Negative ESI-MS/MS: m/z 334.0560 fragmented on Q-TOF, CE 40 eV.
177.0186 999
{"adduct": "[M-H]-", "candidate_formulas": "C16H14FNO4S (+1.5 ppm), C14H20Cl2NO2P (+7.2 ppm), C14H13F4NO2S (+8.8 ppm); 87 CHNOPSFCl formulas within 10 ppm", "formula": "C16H14FNO4S", "fragments": "177.0186 C10H6FS-", "smiles": "O=C(O)C1COCCN1C(=O)c1ccc(-c2ccc(F)cc2)s1"}
